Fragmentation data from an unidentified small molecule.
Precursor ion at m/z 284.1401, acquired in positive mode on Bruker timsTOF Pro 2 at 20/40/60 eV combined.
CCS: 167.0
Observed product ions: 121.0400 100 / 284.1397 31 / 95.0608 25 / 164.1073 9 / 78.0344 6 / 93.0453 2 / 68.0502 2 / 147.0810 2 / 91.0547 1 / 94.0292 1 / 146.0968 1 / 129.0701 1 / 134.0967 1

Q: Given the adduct [M+H]+, what is the neutral mass? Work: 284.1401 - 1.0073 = 283.1328 Da.
Candidates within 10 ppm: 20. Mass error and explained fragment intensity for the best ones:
C13H18FN3O3 -1.4 ppm, 100%
C16H17N3O2 +2.6 ppm, 100%
C14H22NO3P -3.2 ppm, 100%
C11H18ClN7 +5.7 ppm, 100%
The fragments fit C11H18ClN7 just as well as C16H17N3O2, but the true formula is C16H17N3O2 (+2.6 ppm, RDBE 10).
Formulas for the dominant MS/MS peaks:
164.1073 C10H14NO+, loss of C6H4N2O
121.0400 C6H5N2O+, loss of C10H13NO
95.0608 C5H7N2+, loss of C11H11NO2
78.0344 C5H4N+, loss of C11H14N2O2
Cleavage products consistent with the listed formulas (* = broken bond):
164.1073 *NC1CCOC1c1ccccc1
121.0400 *C(=O)Nc1cccnc1
95.0608 *Nc1cccnc1
78.0344 *c1cccnc1
Formula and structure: C16H17N3O2; O=C(Nc1cccnc1)NC1CCOC1c1ccccc1
